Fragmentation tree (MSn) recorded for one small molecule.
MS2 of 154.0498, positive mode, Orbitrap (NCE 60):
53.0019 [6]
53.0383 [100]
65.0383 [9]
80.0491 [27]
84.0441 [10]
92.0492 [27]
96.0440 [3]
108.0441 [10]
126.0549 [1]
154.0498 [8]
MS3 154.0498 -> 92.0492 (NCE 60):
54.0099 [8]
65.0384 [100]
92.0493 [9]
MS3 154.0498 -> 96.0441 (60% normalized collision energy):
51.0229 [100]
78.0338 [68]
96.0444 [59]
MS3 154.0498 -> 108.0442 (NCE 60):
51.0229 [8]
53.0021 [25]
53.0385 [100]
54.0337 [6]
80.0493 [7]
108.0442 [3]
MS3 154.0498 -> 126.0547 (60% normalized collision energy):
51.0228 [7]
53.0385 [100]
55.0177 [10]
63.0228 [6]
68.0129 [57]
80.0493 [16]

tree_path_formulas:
C7H8NO3+ -(CH2O3)-> C6H6N+
C7H8NO3+ -(C2H2O2)-> C5H6NO+
C7H8NO3+ -(CH2O2)-> C6H6NO+
C7H8NO3+ -(CO)-> C6H8NO2+
{"adduct": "[M+H]+", "formula": "C7H7NO3", "smiles": "Cc1c[nH]cc(C(=O)O)c1=O"}
